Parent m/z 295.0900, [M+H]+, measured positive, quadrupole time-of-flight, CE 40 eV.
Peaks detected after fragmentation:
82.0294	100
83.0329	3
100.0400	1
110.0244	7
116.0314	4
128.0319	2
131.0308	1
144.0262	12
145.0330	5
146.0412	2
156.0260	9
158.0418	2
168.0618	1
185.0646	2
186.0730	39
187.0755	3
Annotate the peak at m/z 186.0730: C9H10F2NO+. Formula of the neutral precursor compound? C14H12F2N2O3. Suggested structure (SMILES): CC1CN(C(=O)Cc2ccon2)c2cc(F)c(F)cc2O1.
